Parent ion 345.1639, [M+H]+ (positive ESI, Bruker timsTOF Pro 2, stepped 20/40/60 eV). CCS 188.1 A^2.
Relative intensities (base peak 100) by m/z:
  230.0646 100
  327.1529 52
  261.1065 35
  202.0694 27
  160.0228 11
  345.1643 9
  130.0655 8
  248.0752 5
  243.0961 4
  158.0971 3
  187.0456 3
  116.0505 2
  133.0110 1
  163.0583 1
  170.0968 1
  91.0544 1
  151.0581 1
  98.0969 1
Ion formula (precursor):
C19H25N2O2S+
Formula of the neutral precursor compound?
C19H24N2O2S
Which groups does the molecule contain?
amide; alcohol; benzene ring; thiazole
Structure, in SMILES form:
CC(C)c1ccc(-c2nc(C(=O)N(C)CC3(CO)CC3)cs2)cc1
Structure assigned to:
N-{[1-(hydroxymethyl)cyclopropyl]methyl}-N-methyl-2-[4-(propan-2-yl)phenyl]-1,3-thiazole-4-carboxamide
